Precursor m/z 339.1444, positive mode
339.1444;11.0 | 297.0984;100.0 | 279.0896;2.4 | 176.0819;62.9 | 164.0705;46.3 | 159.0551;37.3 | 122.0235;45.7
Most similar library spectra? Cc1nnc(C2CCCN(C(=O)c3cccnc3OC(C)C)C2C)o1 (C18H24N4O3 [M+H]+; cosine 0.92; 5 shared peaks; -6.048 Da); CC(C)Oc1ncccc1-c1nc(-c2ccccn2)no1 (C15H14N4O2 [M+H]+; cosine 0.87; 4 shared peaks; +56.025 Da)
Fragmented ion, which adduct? [M+H]+
Determine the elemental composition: C18H18N4O3
Major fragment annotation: 297.0984 C15H13N4O3+, 176.0819 C9H10N3O+, 164.0705 C9H10NO2+
Detected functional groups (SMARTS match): amide; pyridine; furan
2D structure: CC(C)Oc1ccc(C(=O)NCc2nccnc2-c2ccco2)cn1
MS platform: Orbitrap ID-X
Which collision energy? NCE 20%
